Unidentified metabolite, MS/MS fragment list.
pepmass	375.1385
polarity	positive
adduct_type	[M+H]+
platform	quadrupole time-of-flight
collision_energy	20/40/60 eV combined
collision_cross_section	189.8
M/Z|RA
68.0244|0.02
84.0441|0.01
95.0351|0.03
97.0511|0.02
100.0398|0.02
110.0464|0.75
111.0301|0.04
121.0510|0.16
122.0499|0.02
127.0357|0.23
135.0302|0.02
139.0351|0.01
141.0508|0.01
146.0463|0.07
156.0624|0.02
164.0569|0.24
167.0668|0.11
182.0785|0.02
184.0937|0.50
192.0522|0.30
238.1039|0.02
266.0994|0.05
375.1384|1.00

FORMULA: C17H16F2N6O2
SMILES: O=C(CCc1nc(-c2nnc[nH]2)no1)N1CCC(c2c(F)cccc2F)C1
